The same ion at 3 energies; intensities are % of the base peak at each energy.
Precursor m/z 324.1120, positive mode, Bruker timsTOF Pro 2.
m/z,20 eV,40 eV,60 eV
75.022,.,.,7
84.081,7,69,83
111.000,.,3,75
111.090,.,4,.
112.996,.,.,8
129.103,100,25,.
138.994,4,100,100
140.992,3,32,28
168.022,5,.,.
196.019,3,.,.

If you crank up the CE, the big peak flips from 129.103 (C6H13N2O+) to 138.994 (C7H4ClO+).
{"adduct": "[M+H]+", "formula": "C15H18ClN3O3", "smiles": "O=C(CNC(=O)c1ccccc1Cl)NC1CCCCNC1=O"}
